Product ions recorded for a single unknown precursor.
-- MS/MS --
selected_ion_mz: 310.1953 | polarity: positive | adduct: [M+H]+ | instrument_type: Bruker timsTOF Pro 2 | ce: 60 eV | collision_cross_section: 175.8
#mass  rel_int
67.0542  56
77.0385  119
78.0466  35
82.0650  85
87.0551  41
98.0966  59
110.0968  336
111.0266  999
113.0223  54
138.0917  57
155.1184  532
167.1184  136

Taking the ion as [M+H]+, the neutral mass is 310.1953 - 1.0073 = 309.1880 Da.
How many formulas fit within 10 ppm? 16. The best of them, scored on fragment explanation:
C16H27N3OS +1.7 ppm, 96%
C13H28FN3O2S -1.9 ppm, 44%
C13H25F2N3O3 +5.3 ppm, 44%
C9H24FN9S +6.7 ppm, 63%
C16H24FN3O2 +9.0 ppm, 59%
Scoring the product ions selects C16H27N3OS (mass error +1.7 ppm, RDBE 5).
Sub-formulas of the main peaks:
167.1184 C9H15N2O+, loss of C7H13NS
155.1184 C8H15N2O+, loss of C8H13NS
138.0917 C8H12NO+, loss of C8H16N2S
111.0266 C6H7S+, loss of C10H21N3O
110.0968 C7H12N+, loss of C9H16N2OS
98.0966 C6H12N+, loss of C10H16N2OS
82.0650 C5H8N+, loss of C11H20N2OS
77.0385 C6H5+, loss of C10H23N3OS
67.0542 C5H7+, loss of C11H21N3OS
Verdict: Cc1ccsc1CNC(=O)CN1CCC(CN(C)C)CC1 (formula C16H27N3OS).
